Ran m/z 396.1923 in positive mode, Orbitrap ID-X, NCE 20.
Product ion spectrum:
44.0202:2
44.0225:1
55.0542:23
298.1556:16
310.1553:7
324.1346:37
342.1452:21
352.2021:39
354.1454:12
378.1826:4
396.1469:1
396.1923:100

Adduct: [M+H]+
Neutral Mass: 395.1845
Candidate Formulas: C22H25N3O4 (+1.3 ppm), C19H32ClF2NOS (-2.8 ppm), C20H30FN3S2 (-3.8 ppm); 41 CHNOPSFCl formulas within 5 ppm
Formula: C22H25N3O4
Fragments: 378.1826 C22H24N3O3+, 354.1454 C19H20N3O4+, 352.2021 C21H26N3O2+, 342.1452 C18H20N3O4+, 324.1346 C18H18N3O3+, 310.1553 C18H20N3O2+, 298.1556 C17H20N3O2+, 55.0542 C4H7+
Smiles: O=C1Nc2nc(-c3c(O)cccc3OCC3CC3)cc(C3CCCNC3)c2CO1
